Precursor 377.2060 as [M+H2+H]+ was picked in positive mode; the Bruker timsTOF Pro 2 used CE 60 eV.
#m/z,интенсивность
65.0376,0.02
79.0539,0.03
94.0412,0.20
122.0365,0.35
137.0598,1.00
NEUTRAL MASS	374.1817
FORMULA	C18H25F3N2O3
FRAGMENTS	137.0598 C8H9O2+, 122.0365 C7H6O2+, 94.0412 C6H6O+
GROUPS	amide, methoxy, tertiary amine, benzene ring, piperidine, trifluoromethyl
SMILES	CCOc1ccc(CNC(=O)C2CCN(CC(F)(F)F)CC2)cc1OC
